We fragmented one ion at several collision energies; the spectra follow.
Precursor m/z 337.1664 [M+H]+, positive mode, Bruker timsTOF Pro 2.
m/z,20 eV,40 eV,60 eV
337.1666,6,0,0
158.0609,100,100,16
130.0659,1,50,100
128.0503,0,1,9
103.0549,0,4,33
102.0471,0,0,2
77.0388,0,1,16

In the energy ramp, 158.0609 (C10H8NO+) starts as the base peak and 130.0659 (C9H8N+) ends as it.
fragments: 158.0609 C10H8NO+; 130.0659 C9H8N+; 77.0388 C6H5+
formula: C19H20N4O2
smiles: Cn1ccc2c(C(=O)N3CCCC3c3noc(C4CC4)n3)cccc21
name: 4-[2-(5-cyclopropyl-1,2,4-oxadiazol-3-yl)pyrrolidine-1-carbonyl]-1-methyl-1H-indole
